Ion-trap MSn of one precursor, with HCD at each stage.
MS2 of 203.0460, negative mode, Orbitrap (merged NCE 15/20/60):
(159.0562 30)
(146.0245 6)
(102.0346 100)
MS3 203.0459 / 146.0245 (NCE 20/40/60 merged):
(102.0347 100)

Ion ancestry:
C10H7N2O3-, minus C2H3NO gives C8H4NO2-
Adduct	[M-H]-
Formula	C10H8N2O3
Smiles	Cn1nc(C(=O)O)c2ccccc2c1=O
